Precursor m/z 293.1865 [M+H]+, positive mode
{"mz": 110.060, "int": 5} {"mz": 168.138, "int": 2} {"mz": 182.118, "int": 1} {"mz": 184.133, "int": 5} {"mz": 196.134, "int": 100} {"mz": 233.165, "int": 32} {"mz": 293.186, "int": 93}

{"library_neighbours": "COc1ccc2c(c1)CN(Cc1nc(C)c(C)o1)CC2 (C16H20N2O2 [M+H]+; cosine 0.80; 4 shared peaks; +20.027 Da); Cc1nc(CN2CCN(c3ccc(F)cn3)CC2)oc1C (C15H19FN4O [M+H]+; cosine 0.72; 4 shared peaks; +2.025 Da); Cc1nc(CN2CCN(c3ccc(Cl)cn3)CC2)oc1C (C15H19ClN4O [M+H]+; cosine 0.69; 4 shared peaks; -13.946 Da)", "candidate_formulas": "C16H24N2O3 (+1.8 ppm), C13H25FN2O4 (-2.1 ppm), C14H29O4P (-3.8 ppm), C15H29ClO3 (-4.4 ppm), C14H21FN6 (-6.7 ppm); 13 CHNOPSFCl formulas within 10 ppm", "formula": "C16H24N2O3", "precursor_ion": "C16H25N2O3+", "fragments": "233.165 C14H21N2O+, 196.134 C11H18NO2+, 184.133 C10H18NO2+, 110.060 C6H8NO+", "smiles": "CCc1cnc(CN2C(C(=O)OC)CC3CCCCC32)o1", "name": "methyl 1-[(5-ethyl-1,3-oxazol-2-yl)methyl]-octahydro-1H-indole-2-carboxylate", "instrument": "Bruker timsTOF Pro 2", "collision_energy": "20 eV", "ccs": "167.6"}
